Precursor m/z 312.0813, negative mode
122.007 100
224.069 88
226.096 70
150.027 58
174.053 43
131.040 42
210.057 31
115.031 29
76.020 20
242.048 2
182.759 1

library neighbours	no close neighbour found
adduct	[M-H]-
formula	C16H15N3O2S
fragments	150.027 C7H6N2S-, 122.007 C6H4NS-
smiles	Cc1ccc(C(=O)N2CCc3c(sc(N)c3C#N)C2)cc1O
instrument	Bruker timsTOF Pro 2
collision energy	60 eV
ccs	190.4
